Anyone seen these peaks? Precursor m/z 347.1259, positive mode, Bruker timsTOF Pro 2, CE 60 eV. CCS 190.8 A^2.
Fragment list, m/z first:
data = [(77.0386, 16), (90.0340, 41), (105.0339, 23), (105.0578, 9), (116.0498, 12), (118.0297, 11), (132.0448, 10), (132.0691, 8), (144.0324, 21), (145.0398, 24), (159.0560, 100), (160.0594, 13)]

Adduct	[M+H]+
Neutral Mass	346.1178
Precursor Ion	C18H15N6O2+
Fragments	159.0560 C9H7N2O+; 116.0498 C8H6N+; 105.0339 C7H5O+; 90.0340 C6H4N+; 77.0386 C6H5+
Diagnostic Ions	77.0386 = phenyl
Formula	C18H14N6O2
Rdbe	15
Groups	amide, benzene ring
Smiles	Cn1nnnc1-c1cccc(NC(=O)c2cc(-c3ccccc3)on2)c1
